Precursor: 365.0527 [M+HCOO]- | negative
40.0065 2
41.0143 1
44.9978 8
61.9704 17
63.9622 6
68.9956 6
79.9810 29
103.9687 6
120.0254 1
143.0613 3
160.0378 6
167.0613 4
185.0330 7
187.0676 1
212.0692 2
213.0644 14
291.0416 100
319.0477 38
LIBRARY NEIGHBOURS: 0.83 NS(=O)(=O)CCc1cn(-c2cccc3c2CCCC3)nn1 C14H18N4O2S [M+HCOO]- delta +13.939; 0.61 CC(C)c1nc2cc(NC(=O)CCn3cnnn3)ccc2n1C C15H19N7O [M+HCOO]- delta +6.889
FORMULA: C11H11F3N4O2S
PRECURSOR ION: C12H12F3N4O4S-
GROUPS: sulfonamide, benzene ring, trifluoromethyl
SMILES: NS(=O)(=O)CCc1cn(-c2ccccc2C(F)(F)F)nn1
INSTRUMENT: Orbitrap ID-X, MSn scans merged into one pseudo-MS2
COLLISION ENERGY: stepped or merged NCE 15/20/40/60
